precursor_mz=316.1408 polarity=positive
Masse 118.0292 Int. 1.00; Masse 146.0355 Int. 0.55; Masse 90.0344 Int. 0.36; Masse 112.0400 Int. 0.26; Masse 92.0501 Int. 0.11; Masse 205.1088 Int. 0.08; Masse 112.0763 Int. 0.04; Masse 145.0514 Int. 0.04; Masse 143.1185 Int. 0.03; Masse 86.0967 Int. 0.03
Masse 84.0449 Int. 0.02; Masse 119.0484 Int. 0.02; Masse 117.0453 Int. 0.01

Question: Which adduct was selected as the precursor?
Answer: [M+H]+
Question: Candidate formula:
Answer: C15H17N5O3
Question: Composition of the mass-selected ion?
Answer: C15H18N5O3+
Question: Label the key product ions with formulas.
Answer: 146.0355 C7H4N3O+; 112.0400 C5H6NO2+; 92.0501 C6H6N+
Question: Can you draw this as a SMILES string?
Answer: CCCN(C(=O)c1ccc2[nH]nnc2c1)C1CC(=O)N(C)C1=O
Question: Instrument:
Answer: Bruker timsTOF Pro 2
Question: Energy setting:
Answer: 40 eV
Question: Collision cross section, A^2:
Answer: 181.9
